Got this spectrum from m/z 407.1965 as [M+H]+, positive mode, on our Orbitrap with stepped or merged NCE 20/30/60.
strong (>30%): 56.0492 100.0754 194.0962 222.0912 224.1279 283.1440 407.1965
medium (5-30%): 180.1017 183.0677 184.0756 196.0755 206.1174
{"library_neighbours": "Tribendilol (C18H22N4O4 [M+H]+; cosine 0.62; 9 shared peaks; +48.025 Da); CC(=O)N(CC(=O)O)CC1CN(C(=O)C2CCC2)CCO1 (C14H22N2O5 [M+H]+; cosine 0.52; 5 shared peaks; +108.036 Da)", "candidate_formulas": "C24H26N2O4 (-0.1 ppm), C12H26F4N8OS (+1.4 ppm), C18H32Cl2N4O2 (-2.5 ppm), C12H29F2N6O5P (-3.2 ppm), C25H27FN2S (+3.3 ppm); 56 CHNOPSFCl formulas within 5 ppm", "formula": "C24H26N2O4", "fragments": "224.1279 C12H18NO3+; 222.0912 C15H12NO+; 194.0962 C14H12N+; 100.0754 C5H10NO+; 56.0492 C3H6N+", "rdbe": "13", "smiles": "COc1ccccc1OCCNCC(O)COc1cccc2[nH]c3ccccc3c12", "name": "carvedilol"}
